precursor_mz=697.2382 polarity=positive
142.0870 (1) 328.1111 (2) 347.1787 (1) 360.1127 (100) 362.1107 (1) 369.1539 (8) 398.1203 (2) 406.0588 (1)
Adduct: [2M+Na]+
Formula: C16H17F2N3O3
Smiles: CCOC(=O)C(C)N(C)C(=O)c1cnn(-c2ccc(F)cc2F)c1
Name: ethyl 2-{1-[1-(2,4-difluorophenyl)-1H-pyrazol-4-yl]-N-methylformamido}propanoate
Instrument: Bruker timsTOF Pro 2
Collision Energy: 40 eV
Ccs: 255.5
